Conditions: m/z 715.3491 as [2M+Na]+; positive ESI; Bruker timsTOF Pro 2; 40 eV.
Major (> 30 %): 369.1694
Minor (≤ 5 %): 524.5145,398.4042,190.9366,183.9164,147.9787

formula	C18H23FN4O2
name	2-(6-fluoro-4-oxo-3,4-dihydroquinazolin-3-yl)-N-[2-methyl-3-(pyrrolidin-1-yl)propyl]acetamide
smiles	CC(CNC(=O)Cn1cnc2ccc(F)cc2c1=O)CN1CCCC1
